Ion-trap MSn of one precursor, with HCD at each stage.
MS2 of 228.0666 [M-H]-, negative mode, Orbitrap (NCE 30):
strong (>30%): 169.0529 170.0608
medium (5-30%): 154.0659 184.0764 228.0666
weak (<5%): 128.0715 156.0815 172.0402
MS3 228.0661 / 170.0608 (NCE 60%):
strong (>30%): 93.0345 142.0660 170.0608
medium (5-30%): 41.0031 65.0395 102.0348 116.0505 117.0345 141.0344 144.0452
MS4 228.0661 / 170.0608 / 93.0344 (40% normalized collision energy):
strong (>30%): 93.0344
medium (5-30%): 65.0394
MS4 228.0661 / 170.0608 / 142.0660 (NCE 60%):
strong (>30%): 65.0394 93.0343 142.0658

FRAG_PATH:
C13H10NO3-, minus C2H2O2 gives C11H8NO-, minus C5H3N gives C6H5O-
C13H10NO3-, minus C2H2O2 gives C11H8NO-, minus CO gives C10H8N-
1. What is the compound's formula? C13H11NO3
2. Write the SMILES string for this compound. COc1ccc(-c2cncc(C(=O)O)c2)cc1
